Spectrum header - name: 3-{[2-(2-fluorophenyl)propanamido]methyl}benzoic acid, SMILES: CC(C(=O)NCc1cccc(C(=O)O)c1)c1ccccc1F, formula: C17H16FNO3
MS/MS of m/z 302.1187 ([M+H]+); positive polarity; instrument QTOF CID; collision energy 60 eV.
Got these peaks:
77.0390 [100], 79.0546 [32], 89.0391 [22], 91.0545 [16], 103.0550 [34],
107.0497 [25], 117.0342 [5], 135.0447 [68], 165.0707 [6], 178.0777 [8],
183.0611 [15]
Collision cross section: 170.5
